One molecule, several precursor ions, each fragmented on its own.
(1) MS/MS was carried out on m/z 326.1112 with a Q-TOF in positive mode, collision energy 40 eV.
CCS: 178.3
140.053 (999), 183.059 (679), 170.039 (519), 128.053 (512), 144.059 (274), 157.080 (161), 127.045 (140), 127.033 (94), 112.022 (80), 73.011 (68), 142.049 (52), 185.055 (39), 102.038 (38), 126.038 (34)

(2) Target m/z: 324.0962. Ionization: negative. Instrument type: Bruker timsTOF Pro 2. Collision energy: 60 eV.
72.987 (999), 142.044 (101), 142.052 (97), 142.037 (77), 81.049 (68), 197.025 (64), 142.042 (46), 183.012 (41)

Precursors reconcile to 325.1039 from 326.1112 as [M+H]+, 325.1035 from 324.0962 as [M-H]-.
FORMULA: C13H19N5OS2
FRAGMENTS: from the [M+H]+ precursor, 183.059 C8H11N2OS+; 170.039 C6H8N3OS+; 144.059 C5H10N3S+; 140.053 C7H10NS+; 128.053 C6H10NS+
SMILES: C(NC(=O)Nc1nnc(CCC)s1)C(C)c1ncc(C)s1
